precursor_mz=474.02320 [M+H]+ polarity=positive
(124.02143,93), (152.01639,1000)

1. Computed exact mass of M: 473.0157
2. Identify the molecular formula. C19H16BrN5O3S
3. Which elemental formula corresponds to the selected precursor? C19H17BrN5O3S+
4. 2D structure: Cn1ncc(Br)c1C(=O)Oc1cccc(C=NNC(=O)CSc2ccccn2)c1
5. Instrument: Orbitrap ID-X
6. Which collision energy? NCE 30
